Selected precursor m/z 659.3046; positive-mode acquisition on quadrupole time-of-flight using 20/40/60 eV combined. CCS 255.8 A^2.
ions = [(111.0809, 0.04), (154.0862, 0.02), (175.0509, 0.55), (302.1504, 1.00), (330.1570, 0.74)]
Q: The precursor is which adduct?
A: [2M+H]+
Q: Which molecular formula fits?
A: C16H19N5O3
Q: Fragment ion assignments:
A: 330.1570 C16H20N5O3+, 111.0809 C7H11O+
Q: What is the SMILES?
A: COc1ccc(C(=O)N2CCC3(CCOC3)C2)cc1-n1cnnn1
